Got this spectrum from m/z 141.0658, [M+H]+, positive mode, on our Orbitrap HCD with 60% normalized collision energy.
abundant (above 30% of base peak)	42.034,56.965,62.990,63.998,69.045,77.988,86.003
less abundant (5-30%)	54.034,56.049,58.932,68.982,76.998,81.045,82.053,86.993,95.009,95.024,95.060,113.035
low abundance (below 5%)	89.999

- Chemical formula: C6H8N2O2
- Annotate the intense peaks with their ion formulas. 113.035 C4H5N2O2+, 95.060 C5H7N2+, 95.024 C4H3N2O+, 82.053 C4H6N2+, 81.045 C4H5N2+, 69.045 C3H5N2+
- How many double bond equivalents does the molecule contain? 4
- 2D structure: c1(CC)[nH]ncc1C(=O)O
- Putative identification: 5-ethyl-1H-pyrazole-4-carboxylic acid
